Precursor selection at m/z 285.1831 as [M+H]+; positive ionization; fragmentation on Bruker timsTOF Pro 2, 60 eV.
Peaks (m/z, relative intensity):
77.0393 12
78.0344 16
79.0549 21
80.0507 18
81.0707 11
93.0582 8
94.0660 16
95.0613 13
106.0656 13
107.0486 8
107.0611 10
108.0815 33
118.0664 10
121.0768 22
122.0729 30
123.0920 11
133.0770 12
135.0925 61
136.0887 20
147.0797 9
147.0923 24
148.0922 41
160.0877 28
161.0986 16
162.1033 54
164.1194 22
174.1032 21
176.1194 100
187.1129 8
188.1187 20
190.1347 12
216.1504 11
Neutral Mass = 284.1749
Precursor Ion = C15H21N6+
Fragments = 176.1194 C10H14N3+, 162.1033 C9H12N3+, 135.0925 C8H11N2+
Formula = C15H20N6
Rdbe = 9
Groups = pyrrolidine; pyrimidine
Smiles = Cc1nc2c(c(N3CCCC3c3ncn[nH]3)n1)CCCC2
